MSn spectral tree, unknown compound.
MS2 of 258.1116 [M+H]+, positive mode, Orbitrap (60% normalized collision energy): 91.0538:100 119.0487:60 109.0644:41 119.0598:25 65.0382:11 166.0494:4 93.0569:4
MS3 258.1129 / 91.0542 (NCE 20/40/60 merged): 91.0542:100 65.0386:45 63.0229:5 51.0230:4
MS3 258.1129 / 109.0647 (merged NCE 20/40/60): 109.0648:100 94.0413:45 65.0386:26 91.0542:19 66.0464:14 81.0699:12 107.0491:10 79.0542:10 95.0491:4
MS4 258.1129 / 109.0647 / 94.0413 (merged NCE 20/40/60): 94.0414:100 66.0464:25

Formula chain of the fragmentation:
C15H16NO3+, minus C8H9NO3 gives C7H7+
formula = C15H15NO3
class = Organooxygen compounds / Carbonyl compounds
smiles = Cc1ccc(C(=O)c2ccc(CC(=O)O)n2C)cc1
name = tolmetin
